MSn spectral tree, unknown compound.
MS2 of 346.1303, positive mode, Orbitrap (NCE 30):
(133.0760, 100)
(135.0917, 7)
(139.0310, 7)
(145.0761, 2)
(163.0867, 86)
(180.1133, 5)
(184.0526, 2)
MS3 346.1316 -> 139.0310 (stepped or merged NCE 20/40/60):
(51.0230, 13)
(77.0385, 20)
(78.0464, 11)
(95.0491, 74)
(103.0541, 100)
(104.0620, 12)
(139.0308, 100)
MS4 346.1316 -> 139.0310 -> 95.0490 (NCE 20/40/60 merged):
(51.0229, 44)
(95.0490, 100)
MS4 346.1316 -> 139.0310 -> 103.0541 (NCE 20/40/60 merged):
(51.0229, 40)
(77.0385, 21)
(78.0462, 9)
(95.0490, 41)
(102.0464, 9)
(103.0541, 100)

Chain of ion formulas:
C18H21ClN3O2+ -(C10H13N3O2)-> C8H8Cl+ -(ClH)-> C8H7+
1. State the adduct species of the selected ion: [M+H]+
2. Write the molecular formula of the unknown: C18H20ClN3O2
3. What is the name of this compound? 3-(3-chlorophenyl)-N-[4-(pyrimidin-2-yl)oxan-4-yl]propanamide
4. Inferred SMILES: O=C(CCc1cccc(Cl)c1)NC1(c2ncccn2)CCOCC1
